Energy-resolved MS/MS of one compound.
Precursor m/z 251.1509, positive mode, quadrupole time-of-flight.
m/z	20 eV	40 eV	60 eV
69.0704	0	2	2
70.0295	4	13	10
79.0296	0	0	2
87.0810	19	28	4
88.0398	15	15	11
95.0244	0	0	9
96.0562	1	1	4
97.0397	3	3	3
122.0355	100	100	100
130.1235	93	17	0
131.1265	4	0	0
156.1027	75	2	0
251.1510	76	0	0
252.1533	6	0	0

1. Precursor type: [M+H]+
2. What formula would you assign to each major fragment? 156.1027 C8H14NO2+, 130.1235 C7H16NO+, 122.0355 C5H4N3O+, 88.0398 C3H6NO2+, 87.0810 C5H11O+, 70.0295 C3H4NO+
3. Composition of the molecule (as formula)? C12H18N4O2
4. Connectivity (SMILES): CC1N(C(=O)Nc2ccnnc2)CCOC1(C)C
5. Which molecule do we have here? 2,2,3-trimethyl-N-(pyridazin-4-yl)morpholine-4-carboxamide
